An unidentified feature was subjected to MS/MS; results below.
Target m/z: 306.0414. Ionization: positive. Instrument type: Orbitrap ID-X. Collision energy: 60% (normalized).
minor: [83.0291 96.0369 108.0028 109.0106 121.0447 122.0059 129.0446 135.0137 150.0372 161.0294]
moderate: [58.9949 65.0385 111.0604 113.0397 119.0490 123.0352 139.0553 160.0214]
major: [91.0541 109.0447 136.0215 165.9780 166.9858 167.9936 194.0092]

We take [M+H]+, so the intact neutral weighs 306.0414 - 1.0073 = 305.0341 Da.
Formula: C15H12FNOS2, -1.0 ppm, RDBE 10 (one of 30 candidates at 5 ppm).
What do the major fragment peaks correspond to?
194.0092 C9H8NS2+, loss of C6H5FO
167.9936 C7H6NS2+, loss of C8H7FO
166.9858 C7H5NS2+, loss of C8H8FO
165.9780 C7H4NS2+, loss of C8H9FO
139.0553 C8H8FO+, loss of C7H5NS2
136.0215 C7H6NS+, loss of C8H7FOS
111.0604 C7H8F+, loss of C8H5NOS2
109.0447 C7H6F+, loss of C8H7NOS2; fluorobenzyl
91.0541 C7H7+, loss of C8H6FNOS2
Assign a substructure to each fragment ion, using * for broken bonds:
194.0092 *CCSc1nc2ccccc2s1
167.9936 *Sc1nc2ccccc2s1
166.9858 *Sc1nc2ccccc2s1
165.9780 *Sc1nc2ccccc2s1
With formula C15H12FNOS2, the structure that explains the spectrum is Fc1ccccc1OCCSc1nc2ccccc2s1.
